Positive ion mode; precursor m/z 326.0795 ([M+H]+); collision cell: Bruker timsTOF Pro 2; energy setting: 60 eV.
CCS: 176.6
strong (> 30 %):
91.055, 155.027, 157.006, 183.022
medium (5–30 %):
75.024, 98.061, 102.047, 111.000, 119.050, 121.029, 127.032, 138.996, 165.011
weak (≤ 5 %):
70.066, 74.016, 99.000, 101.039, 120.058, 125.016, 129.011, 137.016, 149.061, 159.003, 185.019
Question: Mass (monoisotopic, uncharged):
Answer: 325.0717
Question: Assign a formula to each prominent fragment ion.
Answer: 157.006 C7H6ClO2+, 155.027 C8H8ClO+, 91.055 C7H7+
Question: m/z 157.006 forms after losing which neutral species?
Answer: C8H11NO3
Question: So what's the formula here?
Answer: C15H16ClNO5
Question: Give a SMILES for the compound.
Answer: O=C(O)C1CCN(C(=O)Cc2cc(Cl)c3c(c2)OCCO3)C1
